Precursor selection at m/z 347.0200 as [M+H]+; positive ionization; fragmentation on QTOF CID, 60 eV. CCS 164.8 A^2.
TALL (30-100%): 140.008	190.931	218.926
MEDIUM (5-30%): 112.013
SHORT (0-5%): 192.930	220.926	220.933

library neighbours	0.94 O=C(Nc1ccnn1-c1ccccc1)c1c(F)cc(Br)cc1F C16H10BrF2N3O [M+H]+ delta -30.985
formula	C13H13BrF2N2O2
precursor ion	C13H14BrF2N2O2+
fragments	218.926 C7H2BrF2O+; 190.931 C6H2BrF2+; 140.008 C7H2F2O+
smiles	CC1CN(C(=O)c2c(F)cc(Br)cc2F)CC1C(N)=O
